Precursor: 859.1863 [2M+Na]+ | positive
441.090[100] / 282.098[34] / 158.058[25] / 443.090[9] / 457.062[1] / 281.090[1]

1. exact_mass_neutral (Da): 418.0999
2. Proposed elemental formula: C20H19FN2O5S
3. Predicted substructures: amide, methoxy, aniline nitrogen, sulfonamide, benzene ring, furan, aryl fluoride
4. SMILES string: COc1ccccc1N(CC(=O)NCc1ccco1)S(=O)(=O)c1ccc(F)cc1
5. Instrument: Bruker timsTOF Pro 2
6. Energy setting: stepped 20/40/60 eV
7. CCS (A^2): 280.3
